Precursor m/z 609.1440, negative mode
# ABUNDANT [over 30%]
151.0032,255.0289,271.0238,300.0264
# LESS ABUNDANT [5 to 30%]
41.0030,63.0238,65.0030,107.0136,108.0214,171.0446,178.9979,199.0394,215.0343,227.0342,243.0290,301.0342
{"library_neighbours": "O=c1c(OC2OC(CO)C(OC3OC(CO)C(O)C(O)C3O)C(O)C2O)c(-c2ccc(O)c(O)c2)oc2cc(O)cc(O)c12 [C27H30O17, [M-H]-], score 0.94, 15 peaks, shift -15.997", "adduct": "[M-H]-", "candidate_formulas": "C33H33ClFO4PS (+0.5 ppm), C32H24ClFN6O4 (-3.1 ppm), C27H30O16 (-3.5 ppm), C20H32F2N2O15S (+3.5 ppm); 507 CHNOPSFCl formulas within 5 ppm", "formula": "C27H30O16", "fragments": "300.0264 C15H8O7-; 271.0238 C14H7O6-; 255.0289 C14H7O5-", "class": "Flavonoids / Flavonoid glycosides", "np_class": "Shikimates and Phenylpropanoids / Flavonoids", "groups": "phenol; alcohol; glycoside; benzene ring", "name": "RUTIN", "smiles": "c1cc(O)c(O)cc1-c1oc2cc(O)cc(O)c2c(=O)c1OC1OC(COC2OC(C)C(O)C(O)C2O)C(O)C(O)C1O", "instrument": "Orbitrap ID-X, MSn scans merged into one pseudo-MS2", "collision_energy": "stepped or merged NCE 20/40/45/60"}
